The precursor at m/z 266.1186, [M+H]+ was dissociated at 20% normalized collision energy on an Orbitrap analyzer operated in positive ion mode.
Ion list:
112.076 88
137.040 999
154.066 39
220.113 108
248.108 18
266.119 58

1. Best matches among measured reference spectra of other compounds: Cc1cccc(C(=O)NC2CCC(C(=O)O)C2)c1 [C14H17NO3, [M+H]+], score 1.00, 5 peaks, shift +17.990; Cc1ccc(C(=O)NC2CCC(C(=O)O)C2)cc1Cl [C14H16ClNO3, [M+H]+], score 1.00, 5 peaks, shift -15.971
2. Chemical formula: C14H16FNO3
3. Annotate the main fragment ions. 220.113 C13H15FNO+; 154.066 C8H9FNO+; 137.040 C8H6FO+; 112.076 C6H10NO+
4. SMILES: Cc1ccc(F)cc1C(=O)NC1CCC(C(=O)O)C1
